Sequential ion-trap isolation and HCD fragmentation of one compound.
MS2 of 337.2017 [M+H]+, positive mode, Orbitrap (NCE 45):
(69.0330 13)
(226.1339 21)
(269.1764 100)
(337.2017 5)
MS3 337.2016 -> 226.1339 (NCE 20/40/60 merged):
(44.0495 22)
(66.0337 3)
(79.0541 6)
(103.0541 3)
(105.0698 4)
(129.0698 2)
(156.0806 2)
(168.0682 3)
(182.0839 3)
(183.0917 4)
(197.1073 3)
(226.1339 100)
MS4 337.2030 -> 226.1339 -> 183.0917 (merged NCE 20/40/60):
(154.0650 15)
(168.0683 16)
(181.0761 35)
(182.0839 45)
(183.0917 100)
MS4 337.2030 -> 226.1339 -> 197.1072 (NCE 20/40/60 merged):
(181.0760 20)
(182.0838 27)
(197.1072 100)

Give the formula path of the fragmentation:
C20H25N4O+ -(C6H9NO)-> C14H16N3+ -(C2H5N)-> C12H11N2+
C20H25N4O+ -(C6H9NO)-> C14H16N3+ -(CH3N)-> C13H13N2+
Formula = C20H24N4O
Smiles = Cc1ccc(-c2ccc(N3CCN(C(=O)C4CC4)CC3)nn2)c(C)c1
